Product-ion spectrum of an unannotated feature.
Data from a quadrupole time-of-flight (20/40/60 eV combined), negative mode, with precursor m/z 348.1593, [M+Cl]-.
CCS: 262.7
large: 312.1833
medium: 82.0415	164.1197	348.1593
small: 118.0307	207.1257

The [M+Cl]- assignment implies a neutral mass of 348.1593 - 34.9694 = 313.1899 Da.
Accurate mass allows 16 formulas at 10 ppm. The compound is C17H23N5O (-1.2 ppm, 9 rings plus double bonds).
So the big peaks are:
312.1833 C17H22N5O-, loss of hydrogen chloride (ClH)
207.1257 C10H15N4O-, loss of C7H8ClN
164.1197 C9H14N3-, loss of C8H9ClN2O
82.0415 C3H4N3-, loss of C14H19ClN2O
Annotated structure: 3-(1-cyclohexyl-1H-pyrazol-5-yl)-1-[2-(pyridin-4-yl)ethyl]urea (C17H23N5O), O=C(NCCc1ccncc1)Nc1ccnn1C1CCCCC1
